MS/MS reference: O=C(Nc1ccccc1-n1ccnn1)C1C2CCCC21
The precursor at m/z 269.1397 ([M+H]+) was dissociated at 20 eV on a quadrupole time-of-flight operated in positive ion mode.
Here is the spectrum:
              m/e    norm. int. [%]        assignment
          79.0545                 4             C6H7+
          81.0703                21             C6H9+
         109.0652               100            C7H9O+
         133.0766                10
         161.0827                15           C8H9N4+
         223.1235                 2
         269.1403                 8        C15H17N4O+
CCS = 166.0
